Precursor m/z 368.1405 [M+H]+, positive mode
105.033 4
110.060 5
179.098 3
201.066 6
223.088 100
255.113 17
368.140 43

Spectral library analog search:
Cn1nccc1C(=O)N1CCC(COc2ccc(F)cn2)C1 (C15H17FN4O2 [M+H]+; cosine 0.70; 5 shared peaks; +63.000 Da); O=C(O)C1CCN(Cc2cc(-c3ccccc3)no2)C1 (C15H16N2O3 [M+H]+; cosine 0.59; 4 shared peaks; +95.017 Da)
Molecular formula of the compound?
C20H18FN3O3
What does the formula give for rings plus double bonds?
13
Key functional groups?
amide; benzene ring; pyridine; pyrrolidine; aryl fluoride
Which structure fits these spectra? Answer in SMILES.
C1CN(C(=O)c2cc(-c3ccccc3)on2)CC1COc1ccc(F)cn1
Which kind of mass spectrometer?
Orbitrap ID-X
Which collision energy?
20% (normalized)
